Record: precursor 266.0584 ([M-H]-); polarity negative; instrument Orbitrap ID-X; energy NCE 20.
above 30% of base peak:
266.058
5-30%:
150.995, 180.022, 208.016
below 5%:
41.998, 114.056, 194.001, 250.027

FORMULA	C13H14ClNO3
DIAGNOSTIC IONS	41.998 = cyanate
SMILES	CC(C)(O)CNC(=O)c1ccc(Cl)c2occc12
